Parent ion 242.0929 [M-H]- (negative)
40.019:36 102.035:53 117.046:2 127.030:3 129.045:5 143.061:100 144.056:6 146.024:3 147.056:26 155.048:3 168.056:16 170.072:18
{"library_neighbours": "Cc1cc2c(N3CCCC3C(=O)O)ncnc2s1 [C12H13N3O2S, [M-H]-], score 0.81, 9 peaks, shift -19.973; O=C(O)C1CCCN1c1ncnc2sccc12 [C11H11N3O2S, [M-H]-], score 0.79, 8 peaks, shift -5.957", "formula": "C13H13N3O2", "fragments": "170.072 C10H8N3-; 168.056 C10H6N3-; 144.056 C8H6N3-; 143.061 C9H7N2-; 40.019 C2H2N-", "smiles": "c1cccc2c(N3CCCC3C(=O)O)ncnc12", "name": "1-(quinazolin-4-yl)pyrrolidine-2-carboxylic acid", "instrument": "Orbitrap ID-X", "collision_energy": "NCE 60%"}
